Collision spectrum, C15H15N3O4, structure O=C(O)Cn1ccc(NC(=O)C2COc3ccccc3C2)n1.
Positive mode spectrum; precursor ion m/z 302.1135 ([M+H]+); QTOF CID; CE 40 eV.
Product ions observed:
178.0620(38.2%) [C8H8N3O2+]
154.0623(9.5%) [C6H8N3O2+]
142.0616(26.8%) [C5H8N3O2+]
133.0653(67.0%) [C9H9O+]
122.0356(20.2%) [C5H4N3O+]
108.0558(12.3%) [C5H6N3+]
107.0497(6.6%) [C7H7O+]
105.0703(100.0%) [C8H9+]
103.0546(7.9%) [C8H7+]
96.0563(64.3%) [C4H6N3+]
77.0390(9.1%) [C6H5+]
